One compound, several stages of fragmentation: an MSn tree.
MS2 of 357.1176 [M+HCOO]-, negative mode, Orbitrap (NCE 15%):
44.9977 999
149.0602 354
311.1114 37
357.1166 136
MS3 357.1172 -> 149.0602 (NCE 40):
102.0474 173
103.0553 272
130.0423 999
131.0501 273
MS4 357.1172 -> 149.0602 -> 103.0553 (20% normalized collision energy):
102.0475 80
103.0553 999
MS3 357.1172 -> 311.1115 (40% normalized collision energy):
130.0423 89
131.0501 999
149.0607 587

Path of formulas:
C16H21O9- -(C7H12O7)-> C9H9O2- -(CH2O2)-> C8H7-
C16H21O9- -(CH2O2)-> C15H19O7-
1. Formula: C15H20O7
2. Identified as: p-Coumaryl alcohol 4-O-glucoside
3. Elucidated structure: OCC=Cc1ccc(OC2OC(CO)C(O)C(O)C2O)cc1
